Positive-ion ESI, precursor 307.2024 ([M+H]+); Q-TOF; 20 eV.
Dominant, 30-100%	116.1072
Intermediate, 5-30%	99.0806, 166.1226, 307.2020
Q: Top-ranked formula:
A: C17H26N2O3
Q: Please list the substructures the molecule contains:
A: methoxy; urea; benzene ring
Q: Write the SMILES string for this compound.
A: COc1ccc(CCCNC(=O)NC(C)C2CCCO2)cc1
Q: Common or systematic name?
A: 1-[3-(4-methoxyphenyl)propyl]-3-[1-(oxolan-2-yl)ethyl]urea
